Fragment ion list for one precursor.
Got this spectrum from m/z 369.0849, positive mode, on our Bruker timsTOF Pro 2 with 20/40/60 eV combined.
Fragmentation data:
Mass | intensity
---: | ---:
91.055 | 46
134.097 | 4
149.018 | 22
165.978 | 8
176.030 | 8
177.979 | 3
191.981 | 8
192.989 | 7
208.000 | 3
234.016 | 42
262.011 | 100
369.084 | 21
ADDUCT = [M+H]+
FORMULA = C18H16N4OS2
GROUPS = amide; thioether; benzene ring; thiazole
SMILES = C(C)(Sc1nnc2sc3ccccc3n12)C(=O)NCc1ccccc1
